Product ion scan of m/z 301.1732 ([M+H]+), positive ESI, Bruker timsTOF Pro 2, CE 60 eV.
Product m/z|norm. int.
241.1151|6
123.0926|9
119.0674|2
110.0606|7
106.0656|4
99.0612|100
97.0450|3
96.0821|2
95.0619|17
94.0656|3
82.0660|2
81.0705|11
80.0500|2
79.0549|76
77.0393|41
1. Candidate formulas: C17H26ClFO (+1.0 ppm), C15H22F2N2O2 (+3.3 ppm), C17H29ClS (-6.4 ppm); 22 CHNOPSFCl formulas within 10 ppm
2. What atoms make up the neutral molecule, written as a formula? C15H22F2N2O2
3. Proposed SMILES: COCCC1(c2noc(C3CCCC(F)(F)C3)n2)CCC1
